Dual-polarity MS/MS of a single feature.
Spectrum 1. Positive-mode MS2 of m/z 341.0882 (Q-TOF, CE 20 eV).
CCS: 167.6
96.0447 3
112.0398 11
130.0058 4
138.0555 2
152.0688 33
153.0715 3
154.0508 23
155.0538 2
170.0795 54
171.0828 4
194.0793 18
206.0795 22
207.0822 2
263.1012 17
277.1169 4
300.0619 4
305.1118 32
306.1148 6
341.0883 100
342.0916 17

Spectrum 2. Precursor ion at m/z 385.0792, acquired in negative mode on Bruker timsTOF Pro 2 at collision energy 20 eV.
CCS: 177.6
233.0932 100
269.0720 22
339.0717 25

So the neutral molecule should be 340.0809 from 341.0882 as [M+H]+; 340.0810 from 385.0792 as [M+HCOO]-.
1. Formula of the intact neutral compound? C13H16ClF3N2O3
2. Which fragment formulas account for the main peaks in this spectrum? from the [M+H]+ precursor, 305.1118 C13H16F3N2O3+, 206.0795 C9H11F3NO+, 194.0793 C8H11F3NO+, 170.0795 C6H11F3NO+, 152.0688 C6H9F3N+
3. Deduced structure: Cc1noc(Cl)c1CCC(=O)N1CCCC(O)(C(F)(F)F)C1
